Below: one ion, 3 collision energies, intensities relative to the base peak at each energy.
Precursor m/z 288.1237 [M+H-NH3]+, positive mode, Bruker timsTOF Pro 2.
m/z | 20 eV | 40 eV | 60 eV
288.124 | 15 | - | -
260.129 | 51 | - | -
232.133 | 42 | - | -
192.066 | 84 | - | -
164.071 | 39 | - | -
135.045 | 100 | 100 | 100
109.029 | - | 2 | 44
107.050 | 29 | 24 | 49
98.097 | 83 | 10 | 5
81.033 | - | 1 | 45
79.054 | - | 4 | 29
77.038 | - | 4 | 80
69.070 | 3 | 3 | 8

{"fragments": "260.129 C15H18NO3+, 232.133 C14H18NO2+, 192.066 C10H10NO3+, 164.071 C9H10NO2+, 135.045 C8H7O2+, 109.029 C6H5O2+, 107.050 C7H7O+, 98.097 C6H12N+", "formula": "C16H20N2O4", "smiles": "NC(=O)CN(C(=O)C1COc2ccccc2O1)C1CCCC1", "name": "2-[N-cyclopentyl-1-(2,3-dihydro-1,4-benzodioxin-2-yl)formamido]acetamide"}
